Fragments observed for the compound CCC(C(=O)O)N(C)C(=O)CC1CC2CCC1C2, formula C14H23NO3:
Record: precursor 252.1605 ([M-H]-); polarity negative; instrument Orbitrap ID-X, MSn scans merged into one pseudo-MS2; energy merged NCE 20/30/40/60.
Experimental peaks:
Mass	I(rel)	ion
116.0714	100	C5H10NO2-
135.0812	3	C9H11O-
165.1283	3	C11H17O-
166.1236	14	C10H16NO-
190.1600	3	C13H20N-
208.1703	18	C13H22NO-
252.1597	44	C14H22NO3-
